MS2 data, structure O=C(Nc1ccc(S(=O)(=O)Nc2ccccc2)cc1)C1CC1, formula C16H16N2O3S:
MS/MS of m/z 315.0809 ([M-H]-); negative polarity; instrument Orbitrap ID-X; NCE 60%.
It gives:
high (over 30%): 91.0421	92.0499	122.0241	159.0682	182.0841 | mid (5 to 30%): 107.0370	155.0038	160.0759	175.0630	181.0762	183.0919	247.0538	251.1180 | low (up to 5%): 41.9980	134.0241	209.0710
